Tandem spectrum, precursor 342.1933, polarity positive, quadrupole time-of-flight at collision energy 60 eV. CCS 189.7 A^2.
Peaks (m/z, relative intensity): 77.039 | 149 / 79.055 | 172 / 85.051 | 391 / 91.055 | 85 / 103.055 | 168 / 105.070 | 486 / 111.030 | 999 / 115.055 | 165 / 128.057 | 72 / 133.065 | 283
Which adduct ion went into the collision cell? [M+H]+. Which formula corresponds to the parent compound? C18H23N5O2. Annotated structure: O=C(Nc1ncn(C2CCCCC2)n1)NC1c2ccccc2CC1O.
